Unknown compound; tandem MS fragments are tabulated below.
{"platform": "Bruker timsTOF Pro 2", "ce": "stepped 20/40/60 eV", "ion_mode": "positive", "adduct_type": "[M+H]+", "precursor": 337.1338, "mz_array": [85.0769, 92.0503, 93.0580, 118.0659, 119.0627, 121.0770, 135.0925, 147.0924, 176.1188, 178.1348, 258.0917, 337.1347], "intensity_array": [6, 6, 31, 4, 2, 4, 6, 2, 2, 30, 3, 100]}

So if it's [M+H]+, the molecule itself is 337.1338 - 1.0073 = 336.1265 Da.
Formula: C15H20N4O3S, +2.7 ppm, RDBE 8 (one of 65 candidates at 10 ppm).
My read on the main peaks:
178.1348 C10H16N3+, loss of C5H5NO3S
135.0925 C8H11N2+, loss of C7H10N2O3S
121.0770 C7H9N2+, loss of C8H12N2O3S
118.0659 C8H8N+, loss of C7H13N3O3S
93.0580 C6H7N+, loss of C9H14N3O3S
92.0503 C6H6N+, loss of C9H15N3O3S
85.0769 C4H9N2+, loss of C11H12N2O3S
Fragments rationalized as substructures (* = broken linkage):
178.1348 *N1CCN(Cc2ccccn2)CC1
93.0580 *Cc1ccccn1
92.0503 *Cc1ccccn1
85.0769 *N1CCN(*)CC1
This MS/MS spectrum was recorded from Cc1conc1CS(=O)(=O)N1CCN(Cc2ccccn2)CC1, which has the formula C15H20N4O3S.
